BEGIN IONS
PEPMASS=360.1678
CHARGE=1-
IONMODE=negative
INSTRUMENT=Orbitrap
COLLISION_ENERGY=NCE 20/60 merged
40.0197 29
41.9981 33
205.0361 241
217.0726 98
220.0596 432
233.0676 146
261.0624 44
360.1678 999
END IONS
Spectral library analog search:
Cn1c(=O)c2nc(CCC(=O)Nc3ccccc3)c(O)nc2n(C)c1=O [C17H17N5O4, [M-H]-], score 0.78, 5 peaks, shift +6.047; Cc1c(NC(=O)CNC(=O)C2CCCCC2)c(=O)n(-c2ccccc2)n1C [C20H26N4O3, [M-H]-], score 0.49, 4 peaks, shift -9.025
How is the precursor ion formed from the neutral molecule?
[M-H]-
Which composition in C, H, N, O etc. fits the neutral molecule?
C17H23N5O4
Fragment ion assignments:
261.0624 C11H9N4O4-; 233.0676 C10H9N4O3-; 220.0596 C9H8N4O3-; 217.0726 C10H9N4O2-; 205.0361 C8H5N4O3-; 41.9981 CNO-
Any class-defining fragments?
41.9981 = cyanate
Structural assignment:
Cn1c(=O)c2nc(CCC(=O)NC3CCCCC3)c(=O)[nH]c2n(C)c1=O
Name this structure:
N-cyclohexyl-3-(7-hydroxy-1,3-dimethyl-2,4-dioxo-1,2,3,4-tetrahydropteridin-6-yl)propanamide
